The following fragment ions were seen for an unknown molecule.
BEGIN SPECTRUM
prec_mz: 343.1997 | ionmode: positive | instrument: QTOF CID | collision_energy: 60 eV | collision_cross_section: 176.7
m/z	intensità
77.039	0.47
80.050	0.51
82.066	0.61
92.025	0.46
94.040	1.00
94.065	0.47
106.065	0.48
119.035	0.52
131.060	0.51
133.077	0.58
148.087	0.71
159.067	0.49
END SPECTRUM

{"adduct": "[M+H]+", "neutral_mass": "342.1917", "precursor_ion": "C16H23N8O+", "fragments": "133.077 C8H9N2+, 82.066 C5H8N+, 80.050 C5H6N+", "formula": "C16H22N8O", "rdbe": "10", "groups": "amide; nitrile; piperidine", "smiles": "CCN(CC(C)C#N)C(=O)C1CCN(c2cncc3nnnn23)CC1"}
